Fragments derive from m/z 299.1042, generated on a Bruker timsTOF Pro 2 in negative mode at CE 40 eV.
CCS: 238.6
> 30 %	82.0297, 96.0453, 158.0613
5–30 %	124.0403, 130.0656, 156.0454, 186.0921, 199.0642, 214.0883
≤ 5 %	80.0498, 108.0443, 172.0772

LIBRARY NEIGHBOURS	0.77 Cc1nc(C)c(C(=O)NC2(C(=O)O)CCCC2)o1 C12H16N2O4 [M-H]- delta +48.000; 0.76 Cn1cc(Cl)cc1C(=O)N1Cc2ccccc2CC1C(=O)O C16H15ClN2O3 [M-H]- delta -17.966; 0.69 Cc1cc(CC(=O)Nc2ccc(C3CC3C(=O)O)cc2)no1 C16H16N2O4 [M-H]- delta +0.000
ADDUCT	[M-H]-
CANDIDATE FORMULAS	C9H22ClN4O3P (-1.1 ppm), C16H16N2O4 (+1.6 ppm), C11H17ClN6O2 (+4.4 ppm), C14H21FN2S2 (-5.1 ppm), C10H18F2N2O6 (-6.1 ppm); 43 CHNOPSFCl formulas within 10 ppm
FORMULA	C16H16N2O4
SMILES	Cc1nc(C)c(C(=O)N2Cc3ccccc3CC2C(=O)O)o1
